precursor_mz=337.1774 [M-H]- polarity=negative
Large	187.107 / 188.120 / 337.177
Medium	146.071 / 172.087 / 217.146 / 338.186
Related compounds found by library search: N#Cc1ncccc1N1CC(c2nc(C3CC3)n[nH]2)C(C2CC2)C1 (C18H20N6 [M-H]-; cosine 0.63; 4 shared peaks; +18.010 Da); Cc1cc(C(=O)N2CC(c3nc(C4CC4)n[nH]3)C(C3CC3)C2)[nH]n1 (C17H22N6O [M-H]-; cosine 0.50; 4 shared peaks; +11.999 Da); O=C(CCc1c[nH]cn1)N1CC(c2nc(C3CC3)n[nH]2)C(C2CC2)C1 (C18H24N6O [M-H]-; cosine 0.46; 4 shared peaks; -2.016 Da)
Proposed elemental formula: C18H22N6O
Which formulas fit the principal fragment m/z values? 217.146 C12H17N4-, 188.120 C11H14N3-, 172.087 C10H10N3-, 146.071 C8H8N3-
Which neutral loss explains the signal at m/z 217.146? C6H4N2O
Substructures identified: amide, pyrrolidine, pyrimidine
Putative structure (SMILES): Cc1ncncc1C(=O)N1CC(c2nc(C3CC3)n[nH]2)C(C2CC2)C1
MS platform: Bruker timsTOF Pro 2
Energy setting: 40 eV
CCS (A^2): 195.7
